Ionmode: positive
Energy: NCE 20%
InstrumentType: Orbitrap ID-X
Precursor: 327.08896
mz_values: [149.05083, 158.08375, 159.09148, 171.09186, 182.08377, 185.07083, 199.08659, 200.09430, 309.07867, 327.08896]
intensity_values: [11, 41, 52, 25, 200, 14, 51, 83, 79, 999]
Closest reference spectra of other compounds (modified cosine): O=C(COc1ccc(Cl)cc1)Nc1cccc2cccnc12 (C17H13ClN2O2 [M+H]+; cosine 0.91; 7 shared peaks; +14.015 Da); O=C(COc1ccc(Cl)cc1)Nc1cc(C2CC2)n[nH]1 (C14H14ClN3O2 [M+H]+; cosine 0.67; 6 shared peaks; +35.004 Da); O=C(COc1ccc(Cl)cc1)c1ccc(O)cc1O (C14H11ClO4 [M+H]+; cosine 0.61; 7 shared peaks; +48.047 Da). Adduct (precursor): [M+H]+. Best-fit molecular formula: C18H15ClN2O2. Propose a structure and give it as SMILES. Cc1ccc2cccc(NC(=O)COc3ccccc3Cl)c2n1.
